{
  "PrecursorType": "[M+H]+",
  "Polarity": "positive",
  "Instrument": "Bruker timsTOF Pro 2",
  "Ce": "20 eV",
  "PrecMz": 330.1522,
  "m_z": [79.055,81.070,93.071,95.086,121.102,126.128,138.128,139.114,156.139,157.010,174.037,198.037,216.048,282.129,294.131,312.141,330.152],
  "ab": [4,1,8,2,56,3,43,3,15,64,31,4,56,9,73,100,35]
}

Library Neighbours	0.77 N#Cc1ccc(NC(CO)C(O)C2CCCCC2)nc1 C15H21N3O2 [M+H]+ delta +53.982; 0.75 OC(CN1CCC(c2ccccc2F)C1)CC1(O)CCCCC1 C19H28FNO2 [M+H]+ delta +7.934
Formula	C16H21F2NO4
Fragments	312.141 C16H20F2NO3+, 294.131 C16H18F2NO2+, 282.129 C15H18F2NO2+, 216.048 C9H8F2NO3+, 174.037 C7H6F2NO2+, 157.010 C7H3F2O2+, 156.139 C9H18NO+, 138.128 C9H16N+
Smiles	O=C(NC(CO)C(O)C1CCCCC1)c1ccc(O)c(F)c1F
